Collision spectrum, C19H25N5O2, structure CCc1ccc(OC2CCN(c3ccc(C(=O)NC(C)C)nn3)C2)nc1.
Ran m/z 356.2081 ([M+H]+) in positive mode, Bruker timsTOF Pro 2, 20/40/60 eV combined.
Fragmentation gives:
[
233.1407=1.00
356.2092=0.59
174.0673=0.13
146.0623=0.09
205.1095=0.09
148.0832=0.07
191.0934=0.07
124.0765=0.06
120.0567=0.06
118.0659=0.05
131.0614=0.04
297.1357=0.04
176.1080=0.03
117.0579=0.03
]
